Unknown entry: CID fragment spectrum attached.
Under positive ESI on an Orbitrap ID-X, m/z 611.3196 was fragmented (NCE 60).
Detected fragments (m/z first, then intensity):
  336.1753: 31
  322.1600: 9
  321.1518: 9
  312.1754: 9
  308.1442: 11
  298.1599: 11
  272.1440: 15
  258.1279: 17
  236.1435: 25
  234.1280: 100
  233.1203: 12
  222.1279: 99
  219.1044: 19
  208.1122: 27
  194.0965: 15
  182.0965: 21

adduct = [M]+
fragments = 336.1753 C25H22N+, 234.1280 C17H16N+, 222.1279 C16H16N+
formula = C42H44ClN2+
smiles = CCN1C(=CC=C2CCCC(C=CC3=[N+](CC)c4ccc5ccccc5c4C3(C)C)=C2Cl)C(C)(C)c2c1ccc1ccccc21
